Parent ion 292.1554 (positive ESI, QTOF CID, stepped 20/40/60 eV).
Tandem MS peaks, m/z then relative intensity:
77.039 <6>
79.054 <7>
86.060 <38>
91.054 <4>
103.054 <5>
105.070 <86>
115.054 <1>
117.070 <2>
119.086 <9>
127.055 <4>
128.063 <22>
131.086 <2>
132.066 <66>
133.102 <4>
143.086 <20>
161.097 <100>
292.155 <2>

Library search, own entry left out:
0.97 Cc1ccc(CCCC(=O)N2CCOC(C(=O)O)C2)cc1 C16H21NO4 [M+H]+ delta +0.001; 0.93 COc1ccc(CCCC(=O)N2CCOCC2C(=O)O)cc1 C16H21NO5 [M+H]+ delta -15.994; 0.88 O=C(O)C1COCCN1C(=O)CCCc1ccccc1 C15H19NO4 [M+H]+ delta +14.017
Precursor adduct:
[M+H]+
Formula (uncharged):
C16H21NO4
Composition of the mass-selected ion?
C16H22NO4+
Fragmentation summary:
161.097 C11H13O+, 143.086 C11H11+, 132.066 C5H10NO3+, 128.063 C10H8+, 119.086 C9H11+, 105.070 C8H9+, 86.060 C4H8NO+, 79.054 C6H7+
How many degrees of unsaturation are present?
7
Groups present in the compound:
carboxylic acid, amide, benzene ring, morpholine
Candidate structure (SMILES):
Cc1ccc(CCCC(=O)N2CCOCC2C(=O)O)cc1
